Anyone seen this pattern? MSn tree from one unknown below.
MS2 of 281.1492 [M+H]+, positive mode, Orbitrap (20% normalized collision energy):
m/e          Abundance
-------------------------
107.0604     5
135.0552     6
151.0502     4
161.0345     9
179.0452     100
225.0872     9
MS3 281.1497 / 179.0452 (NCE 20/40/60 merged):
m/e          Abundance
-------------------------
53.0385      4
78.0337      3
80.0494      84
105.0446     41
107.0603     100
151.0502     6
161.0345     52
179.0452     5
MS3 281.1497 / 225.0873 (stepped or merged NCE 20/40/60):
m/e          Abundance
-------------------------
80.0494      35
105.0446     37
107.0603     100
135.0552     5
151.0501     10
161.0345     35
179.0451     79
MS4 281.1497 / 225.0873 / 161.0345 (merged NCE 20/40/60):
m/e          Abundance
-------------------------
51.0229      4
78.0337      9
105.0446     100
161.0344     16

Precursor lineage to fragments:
C14H21N2O4+, minus C6H14O gives C8H7N2O3+
C14H21N2O4+, minus C4H8 gives C10H13N2O4+, minus C2H8O2 gives C8H5N2O2+
Which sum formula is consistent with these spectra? C14H20N2O4
Resolved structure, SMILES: CCOC(=O)C(NC(=O)OC(C)(C)C)c1ccncc1
